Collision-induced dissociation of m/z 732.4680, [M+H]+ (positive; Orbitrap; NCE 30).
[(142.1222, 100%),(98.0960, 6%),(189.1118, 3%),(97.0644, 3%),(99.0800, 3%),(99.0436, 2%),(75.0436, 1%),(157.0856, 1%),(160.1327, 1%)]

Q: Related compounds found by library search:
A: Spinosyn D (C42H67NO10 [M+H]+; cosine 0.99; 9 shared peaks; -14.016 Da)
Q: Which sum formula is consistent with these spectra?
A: C41H65NO10
Q: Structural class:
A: Organic oxygen compounds / Organooxygen compounds
Q: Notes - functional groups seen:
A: lactone, ketone, methoxy, tertiary amine
Q: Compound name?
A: Spinosyn A
Q: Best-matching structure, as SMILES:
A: CCC1CCCC(OC2CCC(N(C)C)C(C)O2)C(C)C(=O)C2=CC3C(C=CC4CC(OC5OC(C)C(OC)C(OC)C5OC)CC43)C2CC(=O)O1
